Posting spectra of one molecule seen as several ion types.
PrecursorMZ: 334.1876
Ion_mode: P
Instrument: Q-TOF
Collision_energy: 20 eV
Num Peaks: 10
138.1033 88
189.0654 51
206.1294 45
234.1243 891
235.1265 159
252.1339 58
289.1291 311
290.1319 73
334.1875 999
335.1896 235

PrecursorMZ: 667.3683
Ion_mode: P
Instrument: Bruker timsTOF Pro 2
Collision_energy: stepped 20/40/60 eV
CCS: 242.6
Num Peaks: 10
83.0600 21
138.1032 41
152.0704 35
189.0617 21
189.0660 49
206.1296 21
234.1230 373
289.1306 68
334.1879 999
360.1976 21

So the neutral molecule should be 333.1803 from 334.1876 as [M+H]+; 333.1805 from 667.3683 as [2M+H]+.
FORMULA	C16H23N5O3
FRAGMENTS	from the [M+H]+ precursor, 289.1291 C14H17N4O3+, 252.1339 C12H18N3O3+, 234.1243 C12H16N3O2+, 189.0654 C10H9N2O2+, 138.1033 C7H12N3+
NAME	4-[(2S,3S)-1-ethyl-2-(1-methyl-1H-imidazol-2-yl)-6-oxopiperidine-3-carbonyl]piperazin-2-one
SMILES	CCN1C(=O)CCC(C(=O)N2CCNC(=O)C2)C1c1nccn1C
